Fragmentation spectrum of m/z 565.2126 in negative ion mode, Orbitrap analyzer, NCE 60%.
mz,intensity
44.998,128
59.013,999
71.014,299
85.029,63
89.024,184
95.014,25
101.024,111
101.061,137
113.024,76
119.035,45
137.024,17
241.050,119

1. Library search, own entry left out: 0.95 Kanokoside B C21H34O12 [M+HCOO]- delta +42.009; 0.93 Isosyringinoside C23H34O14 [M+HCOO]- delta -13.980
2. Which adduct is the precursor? [M+HCOO]-
3. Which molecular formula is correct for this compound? C23H36O13
4. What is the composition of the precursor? C24H37O15-
5. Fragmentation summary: 89.024 C3H5O3-, 71.014 C3H3O2-, 59.013 C2H3O2-
6. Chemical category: Terpene glycosides
7. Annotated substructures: ester; alcohol; glycoside
8. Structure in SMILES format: CC(=O)OCC1(O)C(O)CC2C(COC3OC(CO)C(O)C(O)C3O)=COC(OC(=O)CC(C)C)C21
